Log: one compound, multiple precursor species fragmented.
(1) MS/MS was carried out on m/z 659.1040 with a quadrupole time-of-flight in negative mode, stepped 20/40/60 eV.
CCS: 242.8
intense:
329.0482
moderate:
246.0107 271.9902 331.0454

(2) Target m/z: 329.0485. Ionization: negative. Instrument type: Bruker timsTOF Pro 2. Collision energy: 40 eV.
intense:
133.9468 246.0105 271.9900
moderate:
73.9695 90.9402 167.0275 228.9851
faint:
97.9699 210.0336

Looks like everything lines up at 330.0556 from 659.1040 as [2M-H]-, 330.0558 from 329.0485 as [M-H]- neutral.
FORMULA	C12H15ClN4O3S
FRAGMENTS	from the [M-H]- precursor, 271.9900 C9H7ClN3O3S-, 246.0105 C8H9ClN3O2S-, 228.9851 C8H6ClN2O2S-, 210.0336 C8H8N3O2S-, 133.9468 C3HClNOS-
SMILES	O=C(NC1CC1)NC1CCN(C(=O)c2snc(O)c2Cl)C1
